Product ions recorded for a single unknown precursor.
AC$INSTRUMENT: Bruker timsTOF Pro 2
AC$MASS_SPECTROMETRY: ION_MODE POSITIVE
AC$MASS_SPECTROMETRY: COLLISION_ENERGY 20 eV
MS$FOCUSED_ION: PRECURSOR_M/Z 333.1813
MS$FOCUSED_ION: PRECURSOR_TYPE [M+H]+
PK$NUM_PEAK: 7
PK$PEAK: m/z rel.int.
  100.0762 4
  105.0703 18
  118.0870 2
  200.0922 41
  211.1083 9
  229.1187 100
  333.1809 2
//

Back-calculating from [M+H]+, 333.1813 - 1.0073 yields a neutral mass of 332.1740 Da.
Only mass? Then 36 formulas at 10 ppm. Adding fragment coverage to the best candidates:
C11H24N8O2S -0.8 ppm, 100%
C18H24N2O4 +1.3 ppm, 100%
C15H25FN2O5 -2.2 ppm, 100%
Fragment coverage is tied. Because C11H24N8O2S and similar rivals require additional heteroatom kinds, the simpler C18H24N2O4 is chosen (+1.3 ppm; RDBE 8).
How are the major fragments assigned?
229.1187 C10H17N2O4+, loss of C8H8
211.1083 C10H15N2O3+, loss of C8H10O
200.0922 C9H14NO4+, loss of C9H11N
105.0703 C8H9+, loss of C10H16N2O4
100.0762 C5H10NO+, loss of C13H15NO3
Structural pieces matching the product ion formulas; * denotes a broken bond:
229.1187 *N1CC(C(=O)N2CC(O)CC2CO)CC1=O
200.0922 *C(=O)CC(*)C(=O)N1CC(O)CC1CO
105.0703 *C(C)c1ccccc1
Assigned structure C1(CO)CC(O)CN1C(=O)C1CC(=O)N(C(C)c2ccccc2)C1; molecular formula C18H24N2O4.
